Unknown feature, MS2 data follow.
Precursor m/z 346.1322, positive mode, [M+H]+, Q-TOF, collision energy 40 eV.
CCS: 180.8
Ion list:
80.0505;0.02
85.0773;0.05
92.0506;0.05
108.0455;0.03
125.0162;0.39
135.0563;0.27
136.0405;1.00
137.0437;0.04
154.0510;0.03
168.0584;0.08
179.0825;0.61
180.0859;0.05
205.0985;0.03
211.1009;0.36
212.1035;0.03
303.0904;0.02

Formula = C18H20ClN3O2
Smiles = Cc1cc(=O)c(C(=O)N2CCN(Cc3cccc(Cl)c3)CC2)c[nH]1
Name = 5-{4-[(3-chlorophenyl)methyl]piperazine-1-carbonyl}-2-methyl-1,4-dihydropyridin-4-one
